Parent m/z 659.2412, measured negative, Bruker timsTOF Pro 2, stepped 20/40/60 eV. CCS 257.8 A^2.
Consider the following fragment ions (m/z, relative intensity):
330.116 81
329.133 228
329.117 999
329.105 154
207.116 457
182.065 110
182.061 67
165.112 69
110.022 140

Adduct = [2M-H]-
Formula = C14H22N2O5S
Fragments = 329.117 C14H21N2O5S-; 182.065 C9H12NOS-
Smiles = C(=O)(O)C1(COC)CCN(C(=O)C2CSCN2C(C)=O)CC1
